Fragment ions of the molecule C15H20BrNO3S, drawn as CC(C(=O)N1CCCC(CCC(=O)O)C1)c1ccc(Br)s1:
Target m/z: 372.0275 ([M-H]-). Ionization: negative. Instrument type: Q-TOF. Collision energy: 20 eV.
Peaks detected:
high [>30%]:
78.9185 [Br-]	372.0231 [C15H19BrNO3S-]	292.0997 [C15H18NO3S-]
mid [5-30%]:
232.1360	199.0635
low [<5%]:
156.1025 [C8H14NO2-]
Ion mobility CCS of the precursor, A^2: 187.9
